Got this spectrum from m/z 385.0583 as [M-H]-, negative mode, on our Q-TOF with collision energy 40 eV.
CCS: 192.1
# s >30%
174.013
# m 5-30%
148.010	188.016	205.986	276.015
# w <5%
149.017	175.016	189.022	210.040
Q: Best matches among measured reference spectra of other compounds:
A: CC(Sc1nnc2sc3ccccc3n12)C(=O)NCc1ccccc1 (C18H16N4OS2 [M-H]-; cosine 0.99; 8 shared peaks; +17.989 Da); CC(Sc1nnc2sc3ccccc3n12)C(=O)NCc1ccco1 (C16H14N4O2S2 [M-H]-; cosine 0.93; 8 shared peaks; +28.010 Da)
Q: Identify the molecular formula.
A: C18H15FN4OS2
Q: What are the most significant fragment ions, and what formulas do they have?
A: 276.015 C11H8N4OS2-; 205.986 C8H4N3S2-; 174.013 C8H4N3S-
Q: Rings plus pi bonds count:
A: 13
Q: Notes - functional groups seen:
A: amide, thioether, benzene ring, thiazole, aryl fluoride
Q: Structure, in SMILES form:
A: CC(Sc1nnc2sc3ccccc3n12)C(=O)NCc1ccc(F)cc1
